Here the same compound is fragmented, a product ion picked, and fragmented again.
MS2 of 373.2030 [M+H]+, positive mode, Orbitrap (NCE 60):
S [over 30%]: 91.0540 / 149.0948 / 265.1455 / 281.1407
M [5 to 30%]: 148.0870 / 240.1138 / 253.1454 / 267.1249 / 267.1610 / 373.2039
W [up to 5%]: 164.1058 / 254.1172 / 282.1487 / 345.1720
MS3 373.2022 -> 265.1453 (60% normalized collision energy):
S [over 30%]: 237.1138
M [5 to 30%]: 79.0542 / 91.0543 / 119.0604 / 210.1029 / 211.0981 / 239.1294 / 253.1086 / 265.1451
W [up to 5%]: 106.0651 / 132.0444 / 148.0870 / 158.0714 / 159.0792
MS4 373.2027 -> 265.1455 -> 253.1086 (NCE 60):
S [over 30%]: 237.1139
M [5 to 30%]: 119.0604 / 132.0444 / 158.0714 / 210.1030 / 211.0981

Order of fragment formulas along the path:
C23H25N4O+ -(C7H8O)-> C16H17N4+
What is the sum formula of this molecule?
C23H24N4O
Deduced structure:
c1ccc(CNc2nc(N3CCOc4ccccc43)nc3c2CCCC3)cc1
